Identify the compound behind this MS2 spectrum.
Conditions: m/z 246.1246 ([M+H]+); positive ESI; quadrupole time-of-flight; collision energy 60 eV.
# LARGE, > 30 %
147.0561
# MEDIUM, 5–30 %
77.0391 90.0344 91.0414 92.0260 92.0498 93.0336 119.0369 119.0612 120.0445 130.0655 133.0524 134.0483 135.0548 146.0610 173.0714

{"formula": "C13H15N3O2", "smiles": "NC(=O)C1CCN(c2nc3ccccc3o2)CC1"}
